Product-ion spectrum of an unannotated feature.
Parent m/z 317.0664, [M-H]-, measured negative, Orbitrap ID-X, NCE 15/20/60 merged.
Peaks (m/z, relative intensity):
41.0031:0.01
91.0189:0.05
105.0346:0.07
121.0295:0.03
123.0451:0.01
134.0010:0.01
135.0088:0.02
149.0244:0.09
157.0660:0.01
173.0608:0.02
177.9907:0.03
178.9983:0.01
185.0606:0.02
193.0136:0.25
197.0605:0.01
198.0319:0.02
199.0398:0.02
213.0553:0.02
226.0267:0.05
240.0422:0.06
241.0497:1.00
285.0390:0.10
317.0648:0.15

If [M-H]- is correct, the neutral compound is 317.0664 + 1.0073 = 318.0737 Da.
Even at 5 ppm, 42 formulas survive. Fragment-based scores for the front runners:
C14H16F2O4S -0.2 ppm, 98%
C16H14O7 -0.9 ppm, 100%
C11H15ClN4O5 +1.8 ppm, 100%
C10H15N4O6P +2.4 ppm, 100%
C9H11FN6O6 +4.0 ppm, 100%
Result: C16H14O7 (-0.9 ppm, RDBE 10). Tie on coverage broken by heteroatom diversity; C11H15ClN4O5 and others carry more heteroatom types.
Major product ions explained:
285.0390 C15H9O6-, loss of methanol (CH4O)
241.0497 C14H9O4-, loss of C2H4O3
240.0422 C14H8O4-, loss of C2H5O3
226.0267 C13H6O4-, loss of C3H7O3
193.0136 C9H5O5-, loss of C7H8O2
177.9907 C8H2O5-, loss of C8H11O2
149.0244 C8H5O3-, loss of C8H8O4
105.0346 C7H5O-, loss of C9H8O6
91.0189 C6H3O-, loss of C10H10O6
Fragment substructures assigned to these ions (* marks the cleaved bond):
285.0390 *C(=O)c1cc(O)cc(O)c1C(=O)c1c(O)cc(C)cc1O
193.0136 *C(=O)c1c(O)cc(O)cc1C(=O)OC
177.9907 *OC(=O)c1cc(O)cc(O)c1C(*)=O
149.0244 *C(=O)c1c(O)cc(C)cc1O
Output: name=methyl 2-(2,6-dihydroxy-4-methylbenzoyl)-3,5-dihydroxybenzoate; formula=C16H14O7; smiles=c1c(C)cc(O)c(C(=O)c2c(O)cc(O)cc2C(=O)OC)c1O
Q: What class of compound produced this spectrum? Benzenoids > Benzene and substituted derivatives > Benzophenones
